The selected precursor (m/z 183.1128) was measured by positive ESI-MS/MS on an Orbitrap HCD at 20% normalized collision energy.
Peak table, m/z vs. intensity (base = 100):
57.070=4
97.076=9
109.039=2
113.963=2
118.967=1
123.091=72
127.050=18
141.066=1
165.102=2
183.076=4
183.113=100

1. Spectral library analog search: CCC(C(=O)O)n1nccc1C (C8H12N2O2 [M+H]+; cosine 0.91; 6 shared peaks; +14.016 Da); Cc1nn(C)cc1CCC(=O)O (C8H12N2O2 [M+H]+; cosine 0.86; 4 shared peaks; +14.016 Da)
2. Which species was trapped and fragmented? [M+H]+
3. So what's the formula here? C9H14N2O2
4. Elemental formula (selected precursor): C9H15N2O2+
5. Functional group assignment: carboxylic acid, pyrazole
6. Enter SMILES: Cc1n[nH]c(C)c1C(C)CC(=O)O
7. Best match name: 3-(3,5-dimethyl-1H-pyrazol-4-yl)butanoic acid
